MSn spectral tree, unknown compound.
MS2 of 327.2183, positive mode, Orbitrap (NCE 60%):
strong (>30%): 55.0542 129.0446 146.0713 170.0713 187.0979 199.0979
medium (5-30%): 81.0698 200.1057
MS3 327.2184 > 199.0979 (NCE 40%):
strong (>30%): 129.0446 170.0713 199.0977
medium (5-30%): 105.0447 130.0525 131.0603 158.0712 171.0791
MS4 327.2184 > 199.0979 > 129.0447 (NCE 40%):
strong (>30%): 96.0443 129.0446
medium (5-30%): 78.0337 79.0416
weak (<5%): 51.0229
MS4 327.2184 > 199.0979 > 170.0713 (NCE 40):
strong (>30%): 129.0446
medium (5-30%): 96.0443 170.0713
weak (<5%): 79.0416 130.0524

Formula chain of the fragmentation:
C19H27N4O+ -(C8H16O)-> C11H11N4+ -(C3H6N2)-> C8H5N2+
C19H27N4O+ -(C8H16O)-> C11H11N4+ -(CH3N)-> C10H8N3+
So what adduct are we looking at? [M+H]+. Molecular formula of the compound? C19H26N4O. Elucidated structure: Cc1nc(NCCC2CC(C)OC(C)C2)cc(-c2ccccn2)n1.
